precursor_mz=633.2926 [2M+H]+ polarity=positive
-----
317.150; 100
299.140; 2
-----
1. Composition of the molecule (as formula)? C17H20N2O4
2. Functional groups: carboxylic acid, amide, lactam, benzene ring
3. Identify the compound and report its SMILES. O=C(O)c1cccc(CNC(=O)C2CC(=O)N(CC3CC3)C2)c1
4. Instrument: Bruker timsTOF Pro 2
5. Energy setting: 20 eV
6. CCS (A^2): 235.2
